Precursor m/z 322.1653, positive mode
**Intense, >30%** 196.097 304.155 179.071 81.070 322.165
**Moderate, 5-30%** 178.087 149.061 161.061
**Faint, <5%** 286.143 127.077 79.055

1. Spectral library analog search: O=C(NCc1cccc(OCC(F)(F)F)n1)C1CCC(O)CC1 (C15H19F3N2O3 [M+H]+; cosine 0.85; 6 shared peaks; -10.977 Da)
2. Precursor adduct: [M+H]+
3. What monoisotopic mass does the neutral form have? 321.1576
4. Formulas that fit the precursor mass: C17H23NO5 (+1.2 ppm), C18H24FNOS (+5.5 ppm), C10H20FN7O4 (+6.1 ppm), C7H22ClF2N9O (-7.4 ppm); 27 CHNOPSFCl formulas within 10 ppm
5. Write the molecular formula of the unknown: C17H23NO5
6. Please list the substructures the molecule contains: carboxylic acid; amide; alcohol; methoxy; benzene ring
7. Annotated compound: 4-{2-[(4-hydroxycyclohexyl)formamido]ethyl}-3-methoxybenzoic acid
8. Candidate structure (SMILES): COc1cc(C(=O)O)ccc1CCNC(=O)C1CCC(O)CC1
9. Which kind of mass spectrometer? Bruker timsTOF Pro 2
10. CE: 20 eV
11. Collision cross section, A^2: 179.8
